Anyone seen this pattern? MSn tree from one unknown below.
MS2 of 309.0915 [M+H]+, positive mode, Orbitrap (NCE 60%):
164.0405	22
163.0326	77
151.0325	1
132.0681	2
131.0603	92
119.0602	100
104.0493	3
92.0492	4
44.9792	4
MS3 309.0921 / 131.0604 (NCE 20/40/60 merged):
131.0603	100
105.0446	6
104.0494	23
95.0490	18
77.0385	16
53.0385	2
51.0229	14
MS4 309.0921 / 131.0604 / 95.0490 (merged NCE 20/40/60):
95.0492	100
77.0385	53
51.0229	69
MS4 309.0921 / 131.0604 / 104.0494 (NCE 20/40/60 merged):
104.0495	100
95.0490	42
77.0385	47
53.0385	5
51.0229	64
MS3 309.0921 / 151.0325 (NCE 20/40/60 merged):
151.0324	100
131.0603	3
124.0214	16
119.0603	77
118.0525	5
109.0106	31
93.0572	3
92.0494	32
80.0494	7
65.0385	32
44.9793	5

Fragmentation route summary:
C15H13N6S+, minus C7H6N4S gives C8H7N2+, minus CHN gives C7H6N+
1. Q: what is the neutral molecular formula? C15H12N6S
2. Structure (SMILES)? c1ccc(-n2nnnc2SCc2nc3ccccc3[nH]2)cc1
